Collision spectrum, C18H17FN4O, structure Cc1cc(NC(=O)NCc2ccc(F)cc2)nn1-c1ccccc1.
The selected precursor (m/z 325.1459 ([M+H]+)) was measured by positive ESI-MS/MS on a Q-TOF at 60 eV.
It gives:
- 77.0386;5 (C6H5+)
- 83.0290;21
- 89.0387;3 (C7H5+)
- 109.0450;100 (C7H6F+)
- 117.0574;8
- 130.0653;7
- 131.0605;4 (C8H7N2+)
- 133.0772;3
CCS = 182.0
